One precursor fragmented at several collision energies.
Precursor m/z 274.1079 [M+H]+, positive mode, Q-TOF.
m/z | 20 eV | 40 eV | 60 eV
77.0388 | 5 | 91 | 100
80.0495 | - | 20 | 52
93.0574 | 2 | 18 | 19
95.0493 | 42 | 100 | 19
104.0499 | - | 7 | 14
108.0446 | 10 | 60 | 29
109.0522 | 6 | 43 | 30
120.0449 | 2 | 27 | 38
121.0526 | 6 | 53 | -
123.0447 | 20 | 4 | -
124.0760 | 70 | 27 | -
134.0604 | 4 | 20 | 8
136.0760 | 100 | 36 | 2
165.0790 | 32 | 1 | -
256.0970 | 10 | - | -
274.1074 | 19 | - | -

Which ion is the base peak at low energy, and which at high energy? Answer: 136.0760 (C8H10NO+) and 77.0388 (C6H5+), respectively.
Which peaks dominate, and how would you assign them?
256.0970 C15H14NO3+; 165.0790 C9H11NO2+; 136.0760 C8H10NO+; 134.0604 C8H8NO+; 124.0760 C7H10NO+; 123.0447 C7H7O2+; 121.0526 C7H7NO+; 120.0449 C7H6NO+
So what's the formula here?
C15H15NO4
Structure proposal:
COc1ccccc1NC(=O)COc1ccccc1O
